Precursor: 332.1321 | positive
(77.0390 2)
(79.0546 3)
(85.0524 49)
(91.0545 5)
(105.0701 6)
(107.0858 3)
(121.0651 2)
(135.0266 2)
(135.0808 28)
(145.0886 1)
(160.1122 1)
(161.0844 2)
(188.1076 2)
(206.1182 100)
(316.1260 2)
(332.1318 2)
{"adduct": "[M+H]+", "candidate_formulas": "C9H23FN5O3PS (+1.5 ppm), C18H21NO3S (+1.8 ppm), C13H16F3N5O2 (-2.4 ppm), C15H19F2NO5 (+5.1 ppm), C13H21F4NO2S (+5.8 ppm); 57 CHNOPSFCl formulas within 10 ppm", "formula": "C18H21NO3S", "precursor_ion": "C18H22NO3S+", "fragments": "206.1182 C12H16NO2+; 135.0808 C9H11O+; 105.0701 C8H9+; 91.0545 C7H7+; 85.0524 C4H7NO+", "smiles": "Cc1ccc(C)c(OCC(=O)NCCS(=O)c2ccccc2)c1", "instrument": "Bruker timsTOF Pro 2", "collision_energy": "stepped 20/40/60 eV", "ccs": "181.6"}
